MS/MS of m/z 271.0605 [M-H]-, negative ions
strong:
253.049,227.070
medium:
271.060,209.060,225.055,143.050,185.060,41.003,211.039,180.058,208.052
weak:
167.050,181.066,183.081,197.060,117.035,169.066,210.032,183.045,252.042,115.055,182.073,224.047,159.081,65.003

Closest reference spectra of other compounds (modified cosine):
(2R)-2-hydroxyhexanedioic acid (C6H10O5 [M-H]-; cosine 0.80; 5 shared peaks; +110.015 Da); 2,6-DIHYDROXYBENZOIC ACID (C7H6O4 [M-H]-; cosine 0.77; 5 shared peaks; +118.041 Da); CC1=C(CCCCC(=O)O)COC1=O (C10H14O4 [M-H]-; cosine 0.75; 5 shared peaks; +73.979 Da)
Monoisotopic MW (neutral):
272.0685
Candidate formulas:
C15H12O5 (-2.6 ppm), C6H11F3N6OS (+3.9 ppm), C6H14F2N6S2 (-4.3 ppm); 17 CHNOPSFCl formulas within 5 ppm
Chemical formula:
C15H12O5
What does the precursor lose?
H2O (water) to 253.049, CO2 (carbon dioxide) to 227.070, CH2O2 (formic acid (or H2O + CO)) to 225.055
Class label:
Benzenoids > Benzene and substituted derivatives > Benzoic acids and derivatives
Putative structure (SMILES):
O=C1OC(c2ccc(O)cc2)Cc2cc(O)cc(O)c21
Structure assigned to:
(3R)-6,8-dihydroxy-3-(4-hydroxyphenyl)-3,4-dihydroisochromen-1-one
Occurrence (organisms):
Hydrangea macrophylla, Hydrangea serrata
Which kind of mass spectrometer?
Orbitrap ID-X, MSn scans merged into one pseudo-MS2
Collision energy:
NCE 20/30/40/60 merged
